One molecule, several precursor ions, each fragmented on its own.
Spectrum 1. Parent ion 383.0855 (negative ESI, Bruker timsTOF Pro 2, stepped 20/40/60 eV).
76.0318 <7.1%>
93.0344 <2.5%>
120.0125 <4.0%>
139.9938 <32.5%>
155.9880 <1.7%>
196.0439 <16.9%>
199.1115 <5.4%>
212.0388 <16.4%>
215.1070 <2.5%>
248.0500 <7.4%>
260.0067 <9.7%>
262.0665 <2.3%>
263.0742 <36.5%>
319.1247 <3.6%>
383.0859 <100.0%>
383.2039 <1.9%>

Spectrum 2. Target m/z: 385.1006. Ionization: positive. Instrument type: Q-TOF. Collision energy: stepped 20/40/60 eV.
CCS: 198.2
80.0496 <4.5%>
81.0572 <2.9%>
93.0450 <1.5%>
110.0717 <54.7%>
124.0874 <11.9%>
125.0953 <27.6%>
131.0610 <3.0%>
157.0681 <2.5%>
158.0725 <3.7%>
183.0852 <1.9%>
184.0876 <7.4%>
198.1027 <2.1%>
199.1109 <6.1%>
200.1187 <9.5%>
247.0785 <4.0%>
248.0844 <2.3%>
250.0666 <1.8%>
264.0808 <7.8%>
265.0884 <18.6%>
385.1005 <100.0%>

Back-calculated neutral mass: 384.0928 from 383.0855 as [M-H]-, 384.0933 from 385.1006 as [M+H]+.
formula	C15H20N4O4S2
fragments	from the [M+H]+ precursor, 264.0808 C12H14N3O2S+; 124.0874 C6H10N3+; 110.0717 C5H8N3+; 80.0496 C5H6N+
smiles	CC(C)c1cc(NS(=O)(=O)c2ccc(S(=O)(=O)NC3CC3)cc2)[nH]n1
